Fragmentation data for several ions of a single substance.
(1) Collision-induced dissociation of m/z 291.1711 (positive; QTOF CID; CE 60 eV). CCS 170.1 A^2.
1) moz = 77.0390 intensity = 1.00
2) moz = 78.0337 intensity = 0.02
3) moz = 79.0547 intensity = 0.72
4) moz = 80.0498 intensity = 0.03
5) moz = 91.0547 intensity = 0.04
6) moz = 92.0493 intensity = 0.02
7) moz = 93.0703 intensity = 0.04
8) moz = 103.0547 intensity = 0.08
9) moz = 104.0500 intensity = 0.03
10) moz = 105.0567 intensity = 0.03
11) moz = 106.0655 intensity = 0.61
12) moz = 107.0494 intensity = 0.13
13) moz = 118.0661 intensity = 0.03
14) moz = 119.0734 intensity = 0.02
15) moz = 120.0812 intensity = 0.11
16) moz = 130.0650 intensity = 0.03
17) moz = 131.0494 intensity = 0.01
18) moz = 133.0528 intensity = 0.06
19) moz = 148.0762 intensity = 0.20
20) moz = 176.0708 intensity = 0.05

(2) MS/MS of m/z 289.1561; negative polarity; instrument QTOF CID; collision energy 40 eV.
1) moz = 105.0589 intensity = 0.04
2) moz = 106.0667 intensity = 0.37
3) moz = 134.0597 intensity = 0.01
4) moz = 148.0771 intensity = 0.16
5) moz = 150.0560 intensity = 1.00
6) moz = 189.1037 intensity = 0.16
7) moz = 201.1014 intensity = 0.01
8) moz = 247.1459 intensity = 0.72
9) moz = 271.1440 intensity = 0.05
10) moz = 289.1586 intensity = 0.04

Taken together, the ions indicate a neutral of 290.1638 from 291.1711 as [M+H]+, 290.1634 from 289.1561 as [M-H]-.
Q: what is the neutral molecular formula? C16H22N2O3. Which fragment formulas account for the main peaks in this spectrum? from the [M+H]+ precursor, 148.0762 C9H10NO+, 107.0494 C7H7O+, 106.0655 C7H8N+, 79.0547 C6H7+, 77.0390 C6H5+. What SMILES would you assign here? CC(=O)Nc1cc(C(=O)N2CC(C)OC(C)C2)ccc1C.
